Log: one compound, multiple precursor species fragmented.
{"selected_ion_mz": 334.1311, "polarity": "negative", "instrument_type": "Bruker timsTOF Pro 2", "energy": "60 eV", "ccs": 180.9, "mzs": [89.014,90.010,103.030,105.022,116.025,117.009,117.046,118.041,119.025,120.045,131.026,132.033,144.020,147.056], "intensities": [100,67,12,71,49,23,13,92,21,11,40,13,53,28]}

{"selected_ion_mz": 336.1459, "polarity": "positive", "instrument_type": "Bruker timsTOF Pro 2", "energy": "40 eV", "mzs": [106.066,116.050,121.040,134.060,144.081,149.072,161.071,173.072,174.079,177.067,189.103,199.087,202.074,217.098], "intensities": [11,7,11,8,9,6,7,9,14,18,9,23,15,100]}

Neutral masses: 335.1384 from 334.1311 as [M-H]-; 335.1386 from 336.1459 as [M+H]+.
formula: C18H17N5O2
fragments: from the [M-H]- precursor, 144.020 C7H2N3O-; 131.026 C7H3N2O-; 118.041 C6H4N3-; 116.025 C6H2N3-; 89.014 C5HN2-
smiles: CCc1cc(C(=O)Nc2ccncc2C#N)c2c(C(C)C)noc2n1
name: N-(3-cyanopyridin-4-yl)-6-ethyl-3-(propan-2-yl)-[1,2]oxazolo[5,4-b]pyridine-4-carboxamide
